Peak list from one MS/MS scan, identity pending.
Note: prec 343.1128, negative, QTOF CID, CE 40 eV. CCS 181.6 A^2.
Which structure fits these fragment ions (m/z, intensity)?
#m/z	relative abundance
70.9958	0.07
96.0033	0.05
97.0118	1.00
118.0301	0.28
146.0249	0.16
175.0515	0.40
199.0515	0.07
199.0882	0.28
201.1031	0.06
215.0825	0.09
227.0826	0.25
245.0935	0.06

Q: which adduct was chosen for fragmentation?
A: [M-H]-
Q: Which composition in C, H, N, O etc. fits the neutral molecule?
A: C18H20N2O3S
Q: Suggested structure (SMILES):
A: Cc1ccsc1C(=O)Nc1cccc(C(=O)N2CCCC(O)C2)c1
Q: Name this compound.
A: N-[3-(3-hydroxypiperidine-1-carbonyl)phenyl]-3-methylthiophene-2-carboxamide
